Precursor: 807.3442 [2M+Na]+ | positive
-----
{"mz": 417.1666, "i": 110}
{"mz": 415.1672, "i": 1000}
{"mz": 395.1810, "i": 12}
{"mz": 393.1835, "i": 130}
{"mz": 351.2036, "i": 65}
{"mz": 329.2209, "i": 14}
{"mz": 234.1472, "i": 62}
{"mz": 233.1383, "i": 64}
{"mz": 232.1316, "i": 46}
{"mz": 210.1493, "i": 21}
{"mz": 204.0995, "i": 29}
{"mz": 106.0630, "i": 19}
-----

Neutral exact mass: 392.1770. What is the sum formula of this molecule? C20H28N2O4S. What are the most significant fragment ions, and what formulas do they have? 234.1472 C12H21NNaO2+, 232.1316 C12H19NNaO2+. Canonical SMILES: CCOC1CC(C(=O)N2CCCC(S(=O)(=O)N3CCc4ccccc43)C2)C1. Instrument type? Bruker timsTOF Pro 2. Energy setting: 20/40/60 eV combined. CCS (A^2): 272.3.
